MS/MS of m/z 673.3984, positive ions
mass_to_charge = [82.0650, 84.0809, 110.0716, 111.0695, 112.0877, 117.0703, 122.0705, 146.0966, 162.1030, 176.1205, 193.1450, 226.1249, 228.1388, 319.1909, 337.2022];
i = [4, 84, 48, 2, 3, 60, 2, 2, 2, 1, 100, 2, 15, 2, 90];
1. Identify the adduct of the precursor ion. [2M+H]+
2. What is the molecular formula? C20H24N4O
3. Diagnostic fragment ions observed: 84.0809 = tetrahydropyridinium (piperidine type)
4. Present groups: amide, benzene ring, piperidine
5. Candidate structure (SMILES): CN(c1cccnn1)C1CCN(C(=O)C2CCc3ccccc32)CC1
6. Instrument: Bruker timsTOF Pro 2
7. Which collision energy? 60 eV
8. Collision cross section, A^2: 250.5
